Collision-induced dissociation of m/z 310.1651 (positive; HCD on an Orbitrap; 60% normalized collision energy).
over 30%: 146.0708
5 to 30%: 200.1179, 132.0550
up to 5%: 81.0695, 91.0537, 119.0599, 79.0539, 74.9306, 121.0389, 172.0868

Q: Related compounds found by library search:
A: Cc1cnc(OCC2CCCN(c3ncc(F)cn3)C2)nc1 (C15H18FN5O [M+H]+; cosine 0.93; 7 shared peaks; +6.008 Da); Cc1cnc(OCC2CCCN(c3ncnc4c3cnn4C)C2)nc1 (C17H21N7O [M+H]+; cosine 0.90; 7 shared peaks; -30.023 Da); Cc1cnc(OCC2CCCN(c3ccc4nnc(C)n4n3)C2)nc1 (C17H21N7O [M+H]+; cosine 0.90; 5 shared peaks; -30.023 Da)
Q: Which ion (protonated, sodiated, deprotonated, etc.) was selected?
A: [M+H]+
Q: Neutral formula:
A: C17H19N5O
Q: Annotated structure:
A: Cc1cnc(OCC2CCCN(c3ccc(C#N)cn3)C2)nc1
